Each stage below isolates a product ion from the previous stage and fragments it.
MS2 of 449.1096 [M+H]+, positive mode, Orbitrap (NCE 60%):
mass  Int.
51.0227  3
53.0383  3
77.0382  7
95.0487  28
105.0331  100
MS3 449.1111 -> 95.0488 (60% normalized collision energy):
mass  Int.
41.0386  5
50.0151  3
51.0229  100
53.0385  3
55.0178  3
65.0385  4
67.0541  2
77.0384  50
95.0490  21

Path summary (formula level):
C23H21N4O2S2+ -(C17H14N4OS2)-> C6H7O+
1. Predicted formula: C23H20N4O2S2
2. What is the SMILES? COc1ccc(-c2c(C)sc(=NC(=O)c3ccccc3)n2-c2cnc(SC)nc2)cc1
3. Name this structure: N-(4-(4-methoxyphenyl)-5-methyl-3-[2-(methylsulfanyl)-5-pyrimidinyl]-1,3-thiazol-2(3H)-ylidene)benzamide
